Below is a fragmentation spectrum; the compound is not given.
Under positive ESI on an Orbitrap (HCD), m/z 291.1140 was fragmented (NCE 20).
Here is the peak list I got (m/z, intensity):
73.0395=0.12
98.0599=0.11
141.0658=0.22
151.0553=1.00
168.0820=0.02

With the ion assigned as [M+H]+, the free molecule has mass 291.1140 - 1.0073 = 290.1067.
Q: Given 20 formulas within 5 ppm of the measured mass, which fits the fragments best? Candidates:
C15H15FN2O3 +0.2 ppm, 100%
C10H16ClFN6O +3.1 ppm, 85%
C9H16FN6O2P +3.7 ppm, 100%
C12H16F2N2O4 -3.8 ppm, 100%
C15H15FN2O3 or C12H16F2N2O4? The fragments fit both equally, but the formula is C15H15FN2O3 (+0.2 ppm, RDBE 9).
Formulas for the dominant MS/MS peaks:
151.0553 C9H8FO+, loss of C6H8N2O2
141.0658 C6H9N2O2+, loss of C9H7FO
98.0599 C5H8NO+, loss of C10H8FNO2
73.0395 C2H5N2O+, loss of C13H11FO2
Rough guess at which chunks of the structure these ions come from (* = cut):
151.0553 *C1CCOc2ccc(F)cc21
141.0658 *NC(=O)NCc1ccoc1
98.0599 *NCc1ccoc1
73.0395 *CNC(=O)N*
The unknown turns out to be 1-(6-fluoro-3,4-dihydro-2H-1-benzopyran-4-yl)-3-[(furan-3-yl)methyl]urea; its formula is C15H15FN2O3 and its SMILES is O=C(NCc1ccoc1)NC1CCOc2ccc(F)cc21.
